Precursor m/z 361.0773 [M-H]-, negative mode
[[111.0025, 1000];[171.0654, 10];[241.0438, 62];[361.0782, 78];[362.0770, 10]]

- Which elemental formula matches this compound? C19H14N4O2S
- Label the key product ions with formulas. 241.0438 C13H9N2OS-; 111.0025 C4H3N2S-
- Substructure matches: amide; thioether; benzene ring; pyridine; furan; pyrimidine
- Structure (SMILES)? O=C(Nc1ccncc1)c1oc2ccccc2c1CSc1ncccn1
- Name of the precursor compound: N-(pyridin-4-yl)-3-[(pyrimidin-2-ylsulfanyl)methyl]-1-benzofuran-2-carboxamide
- Instrument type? Bruker timsTOF Pro 2
- Which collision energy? 20 eV
- CCS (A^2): 187.5
